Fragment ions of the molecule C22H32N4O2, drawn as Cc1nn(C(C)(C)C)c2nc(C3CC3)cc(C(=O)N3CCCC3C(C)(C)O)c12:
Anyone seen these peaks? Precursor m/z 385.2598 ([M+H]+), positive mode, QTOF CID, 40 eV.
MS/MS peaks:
# major (over 30%)
329.1978
# moderate (5 to 30%)
271.1565; 200.0829; 174.1029; 173.0951; 172.0877
# minor (up to 5%)
311.1883; 283.1929; 256.1458; 228.1502
